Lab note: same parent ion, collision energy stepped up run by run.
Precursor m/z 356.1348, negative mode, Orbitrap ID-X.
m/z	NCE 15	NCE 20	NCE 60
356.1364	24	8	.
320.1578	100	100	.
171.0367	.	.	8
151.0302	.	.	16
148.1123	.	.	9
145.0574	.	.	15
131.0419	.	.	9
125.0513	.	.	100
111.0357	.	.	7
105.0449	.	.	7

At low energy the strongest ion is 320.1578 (C17H20F2N3O-), but at high energy 125.0513 (C6H6FN2-) outgrows it.
1. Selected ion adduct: [M+Cl]-
2. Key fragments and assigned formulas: 320.1578 C17H20F2N3O-, 145.0574 C6H7F2N2-, 125.0513 C6H6FN2-
3. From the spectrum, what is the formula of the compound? C17H21F2N3O
4. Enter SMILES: CCC(C)c1ccc(NC(=O)Cn2nc(C(F)F)cc2C)cc1
